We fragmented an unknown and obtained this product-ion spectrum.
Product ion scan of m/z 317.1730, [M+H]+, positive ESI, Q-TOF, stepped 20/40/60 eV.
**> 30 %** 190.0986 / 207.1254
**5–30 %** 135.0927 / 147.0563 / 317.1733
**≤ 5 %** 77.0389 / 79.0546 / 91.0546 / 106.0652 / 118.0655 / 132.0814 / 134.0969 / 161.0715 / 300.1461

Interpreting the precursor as [M+H]+ gives M = 317.1730 - 1.0073, i.e. 316.1657 Da.
Mass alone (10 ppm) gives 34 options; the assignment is C15H20N6O2, error +3.0 ppm, RDBE 9.
Explaining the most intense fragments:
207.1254 C10H15N4O+, loss of C5H6N2O
190.0986 C10H12N3O+, loss of C5H9N3O
147.0563 C8H7N2O+, loss of C7H14N4O
135.0927 C8H11N2+, loss of C7H10N4O2
In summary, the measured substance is NC(=O)c1cc(C2CCCN(Cc3nc(C4CC4)no3)C2)n[nH]1, of composition C15H20N6O2.
